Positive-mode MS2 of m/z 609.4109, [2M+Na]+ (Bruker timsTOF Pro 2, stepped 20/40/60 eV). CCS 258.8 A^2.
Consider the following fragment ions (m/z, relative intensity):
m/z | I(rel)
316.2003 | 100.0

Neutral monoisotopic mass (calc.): 293.2103. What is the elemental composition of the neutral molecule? C16H27N3O2.
